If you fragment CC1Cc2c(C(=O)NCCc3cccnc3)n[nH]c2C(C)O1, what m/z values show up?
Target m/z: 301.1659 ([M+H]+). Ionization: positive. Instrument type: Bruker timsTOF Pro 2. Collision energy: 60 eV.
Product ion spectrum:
67.019[5.6] / 77.040[20.4]
78.035[8.0] / 79.055[3.8]
80.050[10.3] / 93.058[11.8]
94.066[10.6] / 106.066[51.1]
118.053[2.3] / 123.093[4.8]
135.056[100.0] / 179.082[9.2]
Collision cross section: 176.6
